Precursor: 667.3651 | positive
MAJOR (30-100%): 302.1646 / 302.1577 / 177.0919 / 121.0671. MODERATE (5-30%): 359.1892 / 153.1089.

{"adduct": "[2M+H]+", "neutral_mass": "333.1801", "formula": "C16H23N5O3", "groups": "alcohol, methoxy, benzene ring, piperidine", "smiles": "COc1cccc(Cn2nnnc2N2CCC(CO)(OC)CC2)c1", "name": "(4-methoxy-1-{1-[(3-methoxyphenyl)methyl]-1H-1,2,3,4-tetrazol-5-yl}piperidin-4-yl)methanol", "instrument": "Bruker timsTOF Pro 2", "collision_energy": "40 eV", "ccs": "249.6"}
